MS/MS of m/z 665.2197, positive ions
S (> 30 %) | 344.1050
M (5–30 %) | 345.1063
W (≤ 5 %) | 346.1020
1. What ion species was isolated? [2M+Na]+
2. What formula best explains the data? C15H19N3O3S
3. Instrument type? Bruker timsTOF Pro 2
4. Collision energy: 60 eV
5. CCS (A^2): 236.1
